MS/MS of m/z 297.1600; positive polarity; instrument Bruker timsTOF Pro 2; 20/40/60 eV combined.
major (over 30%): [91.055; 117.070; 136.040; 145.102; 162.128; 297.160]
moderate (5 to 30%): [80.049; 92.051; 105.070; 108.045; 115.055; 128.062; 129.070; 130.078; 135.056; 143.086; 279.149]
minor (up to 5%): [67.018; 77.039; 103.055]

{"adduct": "[M+H]+", "neutral_mass": "296.1525", "precursor_ion": "C18H21N2O2+", "fragments": "145.102 C11H13+; 136.040 C7H6NO2+; 117.070 C9H9+", "diagnostic_ions": "91.055 = benzyl/tropylium", "formula": "C18H20N2O2", "rdbe": "10", "groups": "amide, benzene ring, pyridine", "smiles": "CCC1c2ccccc2CCN1C(=O)c1c[nH]c(C)cc1=O"}
